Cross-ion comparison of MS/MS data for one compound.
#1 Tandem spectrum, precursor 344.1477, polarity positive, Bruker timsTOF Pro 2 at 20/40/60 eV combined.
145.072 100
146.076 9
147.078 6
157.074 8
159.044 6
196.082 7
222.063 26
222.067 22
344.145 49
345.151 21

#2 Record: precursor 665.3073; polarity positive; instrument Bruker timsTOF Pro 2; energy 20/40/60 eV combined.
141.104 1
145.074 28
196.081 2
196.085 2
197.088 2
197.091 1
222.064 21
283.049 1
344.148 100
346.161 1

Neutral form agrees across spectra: 321.1585 from 344.1477 as [M+Na]+, 321.1590 from 665.3073 as [2M+Na]+.
Which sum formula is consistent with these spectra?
C18H19N5O
Major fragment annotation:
from the [2M+Na]+ precursor, 344.148 C18H19N5NaO+; 222.064 C11H9N3NaO+; 145.074 C7H10N2Na+
Compound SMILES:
n1(-c2ccccc2CNC(=O)NCc2ncccc2C)cccn1
